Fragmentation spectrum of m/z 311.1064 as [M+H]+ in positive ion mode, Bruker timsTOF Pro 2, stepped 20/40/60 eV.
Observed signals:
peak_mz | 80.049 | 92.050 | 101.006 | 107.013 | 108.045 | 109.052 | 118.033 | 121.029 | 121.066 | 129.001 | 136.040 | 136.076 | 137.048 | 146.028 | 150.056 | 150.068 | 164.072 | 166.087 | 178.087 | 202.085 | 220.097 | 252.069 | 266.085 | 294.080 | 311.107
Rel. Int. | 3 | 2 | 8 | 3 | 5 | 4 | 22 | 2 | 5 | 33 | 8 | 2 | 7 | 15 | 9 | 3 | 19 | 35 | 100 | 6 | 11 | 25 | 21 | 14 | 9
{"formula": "C14H18N2O4S", "smiles": "C1CCOc2cc(NC(=O)CCSCC(N)=O)ccc2O1", "name": "3-[(carbamoylmethyl)sulfanyl]-N-(3,4-dihydro-2H-1,5-benzodioxepin-7-yl)propanamide"}
